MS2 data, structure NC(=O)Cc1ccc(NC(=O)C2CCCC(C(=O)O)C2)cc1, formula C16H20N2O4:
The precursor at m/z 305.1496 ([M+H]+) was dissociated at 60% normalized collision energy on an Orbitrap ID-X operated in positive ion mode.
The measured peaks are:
55.0540/29; 79.0539/57; 81.0695/280; 106.0648/999; 132.0441/87; 134.0597/41; 186.1274/29; 214.1226/28
